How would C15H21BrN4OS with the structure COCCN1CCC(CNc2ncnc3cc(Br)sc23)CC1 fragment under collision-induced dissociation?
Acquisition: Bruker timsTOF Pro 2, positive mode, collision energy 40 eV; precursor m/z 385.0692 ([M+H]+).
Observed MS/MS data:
156.1385 100
241.9389 21
310.0020 21
124.1134 9
98.0977 8
154.1231 8
229.9372 3
102.0933 3
353.0508 2
CCS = 181.3
